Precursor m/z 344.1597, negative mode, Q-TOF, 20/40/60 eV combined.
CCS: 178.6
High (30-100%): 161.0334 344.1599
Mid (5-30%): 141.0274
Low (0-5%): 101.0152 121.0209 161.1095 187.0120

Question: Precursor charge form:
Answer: [M-H]-
Question: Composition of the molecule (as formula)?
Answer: C16H22F3N3O2
Question: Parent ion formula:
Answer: C16H21F3N3O2-
Question: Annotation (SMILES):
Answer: FC(F)(F)c1ccc(NC(=O)N2CCCC2(CO)CC(C)C)cn1
Question: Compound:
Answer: 2-(hydroxymethyl)-2-(2-methylpropyl)-N-[6-(trifluoromethyl)pyridin-3-yl]pyrrolidine-1-carboxamide
